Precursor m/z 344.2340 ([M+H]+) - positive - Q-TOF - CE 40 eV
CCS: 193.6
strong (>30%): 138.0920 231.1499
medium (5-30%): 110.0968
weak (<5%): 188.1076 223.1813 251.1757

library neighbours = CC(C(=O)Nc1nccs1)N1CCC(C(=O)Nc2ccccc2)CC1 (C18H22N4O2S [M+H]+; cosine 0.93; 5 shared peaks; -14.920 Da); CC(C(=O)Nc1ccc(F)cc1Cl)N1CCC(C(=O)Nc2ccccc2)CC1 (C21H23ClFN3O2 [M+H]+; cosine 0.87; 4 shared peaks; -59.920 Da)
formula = C20H29N3O2
precursor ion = C20H30N3O2+
groups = amide; tertiary amine; benzene ring; piperidine
smiles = CC(C(=O)NC1CCCC1)N1CCC(C(=O)Nc2ccccc2)CC1
